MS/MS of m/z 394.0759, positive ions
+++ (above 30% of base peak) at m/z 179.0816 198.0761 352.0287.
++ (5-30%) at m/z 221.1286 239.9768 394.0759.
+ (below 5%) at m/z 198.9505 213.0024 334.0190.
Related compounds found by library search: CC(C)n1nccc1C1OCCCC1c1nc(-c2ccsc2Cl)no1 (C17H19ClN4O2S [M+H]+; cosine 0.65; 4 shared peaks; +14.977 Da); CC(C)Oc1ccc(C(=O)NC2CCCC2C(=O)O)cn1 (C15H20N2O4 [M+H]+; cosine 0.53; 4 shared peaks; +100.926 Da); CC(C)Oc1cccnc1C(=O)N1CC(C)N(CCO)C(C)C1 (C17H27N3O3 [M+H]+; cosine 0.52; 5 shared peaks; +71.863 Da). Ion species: [M+H]+. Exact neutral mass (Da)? 393.0688. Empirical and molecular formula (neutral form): C17H20BrN3O3. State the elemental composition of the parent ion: C17H21BrN3O3+. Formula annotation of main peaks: 352.0287 C14H15BrN3O3+, 239.9768 C8H7BrN3O+, 179.0816 C9H11N2O2+. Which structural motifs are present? amide; pyridine; aryl bromide. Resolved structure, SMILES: CC(C)N(C(=O)c1coc(C2CCOCC2)n1)c1ccc(Br)cn1. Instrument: Orbitrap ID-X. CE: NCE 20.
